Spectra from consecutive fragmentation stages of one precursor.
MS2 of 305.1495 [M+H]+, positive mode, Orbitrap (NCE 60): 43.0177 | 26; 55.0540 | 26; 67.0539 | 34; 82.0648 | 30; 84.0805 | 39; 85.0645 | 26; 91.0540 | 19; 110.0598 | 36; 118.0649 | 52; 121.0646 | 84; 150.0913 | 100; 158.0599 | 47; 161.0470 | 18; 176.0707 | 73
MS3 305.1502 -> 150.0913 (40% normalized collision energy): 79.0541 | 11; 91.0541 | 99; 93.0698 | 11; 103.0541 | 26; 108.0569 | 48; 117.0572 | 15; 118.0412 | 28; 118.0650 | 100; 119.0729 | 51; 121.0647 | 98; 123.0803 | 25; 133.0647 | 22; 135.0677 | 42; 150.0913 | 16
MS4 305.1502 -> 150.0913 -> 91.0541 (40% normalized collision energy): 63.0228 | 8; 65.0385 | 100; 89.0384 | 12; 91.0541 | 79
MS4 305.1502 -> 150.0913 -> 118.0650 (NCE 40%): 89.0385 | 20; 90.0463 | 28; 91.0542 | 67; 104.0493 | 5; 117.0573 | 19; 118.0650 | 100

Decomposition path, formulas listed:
C16H21N2O4+ -(C7H9NO3)-> C9H12NO+ -(C2H5NO)-> C7H7+
C16H21N2O4+ -(C7H9NO3)-> C9H12NO+ -(CH4O)-> C8H8N+
- Determine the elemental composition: C16H20N2O4
- Top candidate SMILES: C(c1cccc(OC)c1)C1NC(=O)N(C2CCOC2C)C1=O
